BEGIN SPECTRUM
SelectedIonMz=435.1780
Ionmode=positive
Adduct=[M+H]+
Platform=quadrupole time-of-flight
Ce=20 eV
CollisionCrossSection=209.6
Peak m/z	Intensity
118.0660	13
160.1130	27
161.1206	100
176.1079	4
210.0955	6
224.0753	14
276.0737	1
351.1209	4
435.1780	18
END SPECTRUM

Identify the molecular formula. C22H30N2O3S2. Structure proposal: c1(CCNC(=O)C(C)(C)C)ccc(S(=O)(=O)N2CC(C(C)C)c3ccccc32)s1.
